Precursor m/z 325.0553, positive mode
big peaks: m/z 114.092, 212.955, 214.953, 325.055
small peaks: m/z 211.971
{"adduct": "[M+H]+", "formula": "C14H17BrN2O2", "smiles": "COc1ccc(Br)c(C(=O)NCC(C)(C)CC#N)c1", "instrument": "Bruker timsTOF Pro 2", "collision_energy": "20 eV", "ccs": "162.1"}
